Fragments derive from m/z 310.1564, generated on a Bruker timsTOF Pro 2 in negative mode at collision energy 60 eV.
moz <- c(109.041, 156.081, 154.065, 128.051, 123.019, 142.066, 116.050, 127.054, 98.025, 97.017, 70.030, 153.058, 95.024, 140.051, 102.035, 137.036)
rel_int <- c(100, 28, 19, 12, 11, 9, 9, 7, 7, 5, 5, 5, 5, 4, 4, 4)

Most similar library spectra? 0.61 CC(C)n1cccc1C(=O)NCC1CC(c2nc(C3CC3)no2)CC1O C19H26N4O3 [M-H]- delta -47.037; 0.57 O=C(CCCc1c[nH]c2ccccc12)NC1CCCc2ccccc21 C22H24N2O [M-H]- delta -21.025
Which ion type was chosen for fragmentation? [M-H]-
Calculate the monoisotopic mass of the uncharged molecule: 311.1634
What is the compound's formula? C18H21N3O2
Identify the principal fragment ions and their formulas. 156.081 C11H10N-, 154.065 C11H8N-, 128.051 C9H6N-, 123.019 C5H3N2O2-, 109.041 C5H5N2O-
Compute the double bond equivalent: 10
Structure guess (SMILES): CCc1noc(C)c1NC(=O)N1Cc2ccccc2C2(CC2)C1
Proposed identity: N-(3-ethyl-5-methyl-1,2-oxazol-4-yl)-2',3'-dihydro-1'H-spiro[cyclopropane-1,4'-isoquinoline]-2'-carboxamide
